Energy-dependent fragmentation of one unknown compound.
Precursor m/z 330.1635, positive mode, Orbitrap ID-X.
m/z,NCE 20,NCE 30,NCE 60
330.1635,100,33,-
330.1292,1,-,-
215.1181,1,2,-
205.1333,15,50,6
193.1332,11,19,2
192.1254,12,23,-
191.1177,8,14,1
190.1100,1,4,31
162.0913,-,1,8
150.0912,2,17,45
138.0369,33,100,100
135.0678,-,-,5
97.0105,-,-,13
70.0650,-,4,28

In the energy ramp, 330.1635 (C18H24N3OS+) starts as the base peak and 138.0369 (C7H8NS+) ends as it.
ADDUCT	[M+H]+
FORMULA	C18H23N3OS
SMILES	c1(OC)ccccc1N1CCN(Cc2nc3c(s2)CCC3)CC1
